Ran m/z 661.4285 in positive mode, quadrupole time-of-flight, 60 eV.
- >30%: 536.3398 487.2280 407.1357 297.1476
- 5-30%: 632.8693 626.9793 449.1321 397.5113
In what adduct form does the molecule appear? [2M+H]+
Which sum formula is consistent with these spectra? C17H28F2N2O2
Calculated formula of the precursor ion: C34H57F4N4O4+
